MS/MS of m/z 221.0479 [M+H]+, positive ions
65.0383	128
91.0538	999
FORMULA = C11H9ClN2O
PRECURSOR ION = C11H10ClN2O+
RDBE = 8
NAME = 5-(benzyloxy)-3-chloropyridazine
SMILES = Clc1cc(OCc2ccccc2)cnn1
INSTRUMENT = Orbitrap ID-X
COLLISION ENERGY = NCE 60
